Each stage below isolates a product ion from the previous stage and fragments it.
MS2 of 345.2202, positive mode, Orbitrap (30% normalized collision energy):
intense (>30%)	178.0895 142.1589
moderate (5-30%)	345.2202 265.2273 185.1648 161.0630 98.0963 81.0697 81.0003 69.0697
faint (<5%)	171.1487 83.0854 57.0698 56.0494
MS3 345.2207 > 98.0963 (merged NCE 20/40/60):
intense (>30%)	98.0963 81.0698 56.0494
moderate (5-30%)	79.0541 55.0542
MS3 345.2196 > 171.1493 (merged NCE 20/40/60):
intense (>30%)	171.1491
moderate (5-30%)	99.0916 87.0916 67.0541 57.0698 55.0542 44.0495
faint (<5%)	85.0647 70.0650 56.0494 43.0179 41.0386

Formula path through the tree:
C17H33N2O3S+ -(C11H21NO3S)-> C6H12N+
C17H33N2O3S+ -(C8H14O2S)-> C9H19N2O+
Adduct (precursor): [M+H]+. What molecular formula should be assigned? C17H32N2O3S. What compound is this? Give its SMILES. CC1CCCCC1CCNC(=O)NC1CCCC(S(C)(=O)=O)C1.
